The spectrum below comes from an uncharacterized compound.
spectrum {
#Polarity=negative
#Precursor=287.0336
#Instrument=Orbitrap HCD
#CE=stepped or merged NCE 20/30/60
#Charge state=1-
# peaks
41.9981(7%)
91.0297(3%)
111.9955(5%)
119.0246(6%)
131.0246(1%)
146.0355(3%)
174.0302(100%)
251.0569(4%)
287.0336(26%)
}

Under [M-H]-, neutral M equals 287.0336 + 1.0073 = 288.0409 Da.
Within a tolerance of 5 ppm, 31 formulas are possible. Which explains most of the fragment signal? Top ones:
C11H5FN6O3 +0.6 ppm, 93%
C12H9N4O3P -1.2 ppm, 97%
C13H9ClN4O2 -1.8 ppm, 100%
C8H6F2N6O4 -3.4 ppm, 97%
No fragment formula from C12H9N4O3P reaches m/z 251.0569, yet C13H9ClN4O2 explains it as C13H7N4O2-.
Record: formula C13H9ClN4O2; mass accuracy -1.8 ppm; RDBE 11; chosen by fragment support.
Observed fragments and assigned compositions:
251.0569 C13H7N4O2-, loss of hydrogen chloride (ClH)
174.0302 C8H4N3O2-, loss of C5H4ClN
146.0355 C7H4N3O-, loss of C6H4ClNO
119.0246 C6H3N2O-, loss of C7H5ClN2O
111.9955 C5H3ClN-, loss of C8H5N3O2
41.9981 CNO-, loss of C12H8ClN3O; cyanate
Structural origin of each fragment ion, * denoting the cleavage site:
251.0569 *c1cnccc1C(=O)Nc1ccc2[nH]c(=O)[nH]c2c1
174.0302 *C(=O)Nc1ccc2[nH]c(=O)[nH]c2c1
146.0355 *Nc1ccc2[nH]c(=O)[nH]c2c1
119.0246 *NC(=O)c1ccncc1*
Result: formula C13H9ClN4O2, SMILES c1(Cl)cnccc1C(=O)Nc1ccc2[nH]c(=O)[nH]c2c1
